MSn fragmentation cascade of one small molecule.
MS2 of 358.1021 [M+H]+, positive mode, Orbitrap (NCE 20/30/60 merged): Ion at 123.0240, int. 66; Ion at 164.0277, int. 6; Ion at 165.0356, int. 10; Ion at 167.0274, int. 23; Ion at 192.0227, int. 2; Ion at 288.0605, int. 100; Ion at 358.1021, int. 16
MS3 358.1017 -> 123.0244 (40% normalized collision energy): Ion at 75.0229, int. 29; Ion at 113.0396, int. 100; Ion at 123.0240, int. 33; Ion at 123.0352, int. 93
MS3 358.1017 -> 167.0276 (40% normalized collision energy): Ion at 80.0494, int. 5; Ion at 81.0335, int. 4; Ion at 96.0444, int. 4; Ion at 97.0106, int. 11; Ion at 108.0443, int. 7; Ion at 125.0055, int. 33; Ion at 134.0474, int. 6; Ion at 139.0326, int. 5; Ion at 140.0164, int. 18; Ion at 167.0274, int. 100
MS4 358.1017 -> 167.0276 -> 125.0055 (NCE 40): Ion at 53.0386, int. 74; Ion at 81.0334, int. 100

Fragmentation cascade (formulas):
C18H17FN3O2S+ -(C11H13N3OS)-> C7H4FO+
Molecular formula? C18H16FN3O2S
Structural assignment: CCCC(=O)Nc1nc2ccc(NC(=O)c3ccccc3F)cc2s1
Molecule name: N-[2-(butyrylamino)-1,3-benzothiazol-6-yl]-2-fluorobenzamide
